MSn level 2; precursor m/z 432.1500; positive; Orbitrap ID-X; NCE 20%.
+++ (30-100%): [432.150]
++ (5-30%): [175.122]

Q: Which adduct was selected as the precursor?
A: [M+H]+
Q: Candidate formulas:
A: C20H19F6N3O (-1.2 ppm), C28H18FN3O (-1.5 ppm), C14H28Cl2FN7OS (-2.3 ppm), C20H25ClF3N3S (+4.0 ppm), C12H21ClF3N9O3 (+4.5 ppm); 91 CHNOPSFCl formulas within 5 ppm
Q: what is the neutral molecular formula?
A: C20H19F6N3O
Q: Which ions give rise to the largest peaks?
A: 175.122 C11H15N2+
Q: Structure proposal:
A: O=C(CN1CCN(c2ccccc2)CC1)Nc1cc(C(F)(F)F)cc(C(F)(F)F)c1
